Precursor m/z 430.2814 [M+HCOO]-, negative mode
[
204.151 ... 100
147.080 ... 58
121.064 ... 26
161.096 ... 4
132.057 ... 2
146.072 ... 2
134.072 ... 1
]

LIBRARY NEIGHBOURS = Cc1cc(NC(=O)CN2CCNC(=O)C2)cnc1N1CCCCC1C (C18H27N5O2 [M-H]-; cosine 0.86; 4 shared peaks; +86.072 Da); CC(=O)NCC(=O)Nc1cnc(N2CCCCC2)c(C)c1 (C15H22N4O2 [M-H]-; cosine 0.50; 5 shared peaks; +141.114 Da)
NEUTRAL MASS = 385.2842
FORMULA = C22H35N5O
GROUPS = tertiary amine; urea; pyridine; piperidine
SMILES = Cc1cc(NC(=O)NC2CCN(C3CCC3)CC2)cnc1N1CCCCC1C
INSTRUMENT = Bruker timsTOF Pro 2
COLLISION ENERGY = 60 eV
CCS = 224.7
